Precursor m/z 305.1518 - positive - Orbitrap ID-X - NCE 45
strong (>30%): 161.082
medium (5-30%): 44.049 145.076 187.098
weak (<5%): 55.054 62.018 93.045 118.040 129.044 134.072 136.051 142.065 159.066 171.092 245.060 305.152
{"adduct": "[M+H]+", "neutral_mass": "304.1436", "precursor_ion": "C17H17N6+", "fragments": "187.098 C10H11N4+, 161.082 C8H9N4+, 145.076 C9H9N2+, 142.065 C10H8N+, 44.049 C2H6N+", "formula": "C17H16N6", "rdbe": "13", "groups": "aniline nitrogen; nitrile; benzene ring; piperazine; pyrimidine", "smiles": "N#Cc1ccccc1N1CCN(c2ncnc3[nH]ccc23)CC1"}
